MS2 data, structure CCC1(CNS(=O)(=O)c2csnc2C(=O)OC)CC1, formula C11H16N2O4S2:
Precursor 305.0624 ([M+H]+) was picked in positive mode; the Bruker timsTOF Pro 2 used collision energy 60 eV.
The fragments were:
m/z (Th)	82.9830	83.9911	84.0817	98.0972	104.9465	109.0114	110.9997	111.0671	114.0023	141.9967	150.0264	175.9474	190.9628
Intensity	12	17	100	7	9	10	11	3	9	6	6	32	6
annotation	C3HNS+	C3H2NS+	C5H10N+	C6H12N+	-	-	-	-	C4H4NOS+	C5H4NO2S+	-	C4H2NO3S2+	-
